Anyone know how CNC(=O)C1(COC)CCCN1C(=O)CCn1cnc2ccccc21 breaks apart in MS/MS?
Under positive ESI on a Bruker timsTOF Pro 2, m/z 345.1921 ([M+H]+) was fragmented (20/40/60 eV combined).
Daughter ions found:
68.0496:5[C4H6N+] 82.0652:19[C5H8N+] 110.0603:7[C6H8NO+] 114.0916:57[C6H12NO+] 119.0607:8[C7H7N2+] 131.0610:8[C8H7N2+] 167.0817:6[C8H11N2O2+] 168.1024:6[C9H14NO2+] 209.1290:7[C11H17N2O2+] 227.1394:23[C11H19N2O3+] 286.1552:12[C16H20N3O2+] 345.1924:100[C18H25N4O3+]
Collision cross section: 178.8
